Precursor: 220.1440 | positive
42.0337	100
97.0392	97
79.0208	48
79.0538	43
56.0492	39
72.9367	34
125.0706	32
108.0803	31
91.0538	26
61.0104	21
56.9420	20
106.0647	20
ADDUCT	[M+H-H2O]+
FORMULA	C12H19N3O2
SMILES	CCn1cc2c(n1)C(O)CC1(CCNCC1)O2
INSTRUMENT	Orbitrap ID-X
COLLISION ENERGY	60% (normalized)
